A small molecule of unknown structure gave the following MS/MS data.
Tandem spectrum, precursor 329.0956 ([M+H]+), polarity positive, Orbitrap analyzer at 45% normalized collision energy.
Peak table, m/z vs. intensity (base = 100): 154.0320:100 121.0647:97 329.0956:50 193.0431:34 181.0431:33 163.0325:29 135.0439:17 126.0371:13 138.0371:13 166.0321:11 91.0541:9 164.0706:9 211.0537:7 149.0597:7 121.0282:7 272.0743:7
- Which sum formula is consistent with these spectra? C17H16N2O3S
- Inferred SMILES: c1c(OC)cccc1C(=O)Cn1cnc2sc(C)c(C)c2c1=O
